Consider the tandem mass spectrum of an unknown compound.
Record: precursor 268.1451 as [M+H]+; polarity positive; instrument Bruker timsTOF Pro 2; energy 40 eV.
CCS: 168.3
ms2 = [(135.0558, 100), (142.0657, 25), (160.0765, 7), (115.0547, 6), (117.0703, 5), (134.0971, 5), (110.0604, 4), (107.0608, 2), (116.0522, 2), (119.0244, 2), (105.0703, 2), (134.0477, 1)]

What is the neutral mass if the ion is [M+H]+? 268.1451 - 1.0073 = 267.1378 Da.
Even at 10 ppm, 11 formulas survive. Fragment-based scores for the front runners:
C8H19ClFN7 +1.4 ppm, 14%
C13H18FN3O2 -1.8 ppm, 83%
C16H17N3O +2.5 ppm, 99%
C14H22NO2P -3.7 ppm, 17%
C9H14FN9 +8.2 ppm, 28%
Result: C16H17N3O explains the most MS/MS signal at +2.5 ppm, RDBE 10.
Fragment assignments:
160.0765 C10H10NO+, loss of C6H8N2
142.0657 C10H8N+, loss of C6H10N2O
135.0558 C7H7N2O+, loss of C9H11N
134.0971 C9H12N+, loss of C7H6N2O
117.0703 C9H9+, loss of C7H9N3O
115.0547 C9H7+, loss of C7H11N3O
Pretty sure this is N-(3-methylpyridin-4-yl)-1,2,3,4-tetrahydroisoquinoline-2-carboxamide, C16H17N3O, SMILES Cc1cnccc1NC(=O)N1CCc2ccccc2C1.
